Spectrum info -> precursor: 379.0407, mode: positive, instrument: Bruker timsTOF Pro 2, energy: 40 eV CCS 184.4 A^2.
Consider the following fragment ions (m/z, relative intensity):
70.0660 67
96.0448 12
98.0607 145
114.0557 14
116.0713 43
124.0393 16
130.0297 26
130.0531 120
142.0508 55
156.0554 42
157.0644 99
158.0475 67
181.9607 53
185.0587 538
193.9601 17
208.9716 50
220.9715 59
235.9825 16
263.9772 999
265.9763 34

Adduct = [M+H]+
Formula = C15H15BrN4O3
Smiles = O=C(O)C1CCN(C(=O)Nc2cnn(-c3ccccc3Br)c2)C1
